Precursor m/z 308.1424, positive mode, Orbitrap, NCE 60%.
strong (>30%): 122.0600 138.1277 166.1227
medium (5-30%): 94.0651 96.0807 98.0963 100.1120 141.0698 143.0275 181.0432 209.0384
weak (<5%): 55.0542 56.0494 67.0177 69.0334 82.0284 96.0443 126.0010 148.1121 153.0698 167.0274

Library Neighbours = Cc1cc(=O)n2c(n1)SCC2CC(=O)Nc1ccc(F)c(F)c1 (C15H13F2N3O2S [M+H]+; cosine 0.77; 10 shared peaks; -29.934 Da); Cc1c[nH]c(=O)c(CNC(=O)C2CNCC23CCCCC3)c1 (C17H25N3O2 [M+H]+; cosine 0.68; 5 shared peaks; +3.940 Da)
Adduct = [M+H]+
Formula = C15H21N3O2S
Fragments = 181.0432 C8H9N2OS+; 166.1227 C10H16NO+; 143.0275 C5H7N2OS+; 138.1277 C9H16N+; 122.0600 C7H8NO+; 98.0963 C6H12N+; 96.0807 C6H10N+; 94.0651 C6H8N+
Smiles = Cc1cnc2n(c1=O)C(CC(=O)N1CCC(C)CC1)CS2
